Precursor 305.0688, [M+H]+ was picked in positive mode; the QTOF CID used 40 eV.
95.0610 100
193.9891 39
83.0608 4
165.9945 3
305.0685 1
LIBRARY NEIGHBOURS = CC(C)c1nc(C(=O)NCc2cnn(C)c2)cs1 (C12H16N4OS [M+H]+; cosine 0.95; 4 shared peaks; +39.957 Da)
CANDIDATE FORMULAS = C11H11F3N4OS (+3.1 ppm), C13H9F5N2O (-6.5 ppm), C8H15F2N2O6P (-6.8 ppm), C21H8N2O (-7.0 ppm); 66 CHNOPSFCl formulas within 10 ppm
FORMULA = C11H11F3N4OS
RDBE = 7
SMILES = Cc1nc(C(F)(F)F)sc1C(=O)NCc1ccnn1C
